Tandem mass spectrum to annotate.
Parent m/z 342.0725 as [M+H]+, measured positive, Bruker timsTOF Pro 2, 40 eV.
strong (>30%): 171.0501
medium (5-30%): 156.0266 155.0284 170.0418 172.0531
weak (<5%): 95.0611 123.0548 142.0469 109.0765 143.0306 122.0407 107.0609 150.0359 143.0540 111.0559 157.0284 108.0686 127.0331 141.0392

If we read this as [M+H]+, the neutral should be 342.0725 - 1.0073 = 341.0652 Da.
Accurate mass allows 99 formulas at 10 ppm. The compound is C14H13F2N3O3S (+1.9 ppm, 9 rings plus double bonds).
Breaking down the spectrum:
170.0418 C8H6F2NO+, loss of C6H8N2O2S
156.0266 C7H4F2NO+, loss of C7H10N2O2S
142.0469 C7H6F2N+, loss of C7H8N2O3S
Fragment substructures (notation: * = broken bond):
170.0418 *N1CCOc2c1ccc(F)c2F
Top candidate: 7,8-difluoro-4-{5H,6H,7H-pyrrolo[1,2-a]imidazole-3-sulfonyl}-3,4-dihydro-2H-1,4-benzoxazine, C14H13F2N3O3S, SMILES O=S(=O)(c1cnc2n1CCC2)N1CCOc2c1ccc(F)c2F
